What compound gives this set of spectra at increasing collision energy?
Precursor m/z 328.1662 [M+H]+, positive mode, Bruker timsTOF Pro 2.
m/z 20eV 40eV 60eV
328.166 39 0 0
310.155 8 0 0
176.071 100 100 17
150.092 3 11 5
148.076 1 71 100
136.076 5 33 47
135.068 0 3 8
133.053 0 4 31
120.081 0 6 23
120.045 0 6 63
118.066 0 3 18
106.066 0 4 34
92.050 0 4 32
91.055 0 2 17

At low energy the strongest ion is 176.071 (C10H10NO2+), but at high energy 148.076 (C9H10NO+) outgrows it.
{"formula": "C18H21N3O3", "smiles": "CN1CCOc2ccc(C(=O)NCC(CO)c3cccnc3)cc21"}
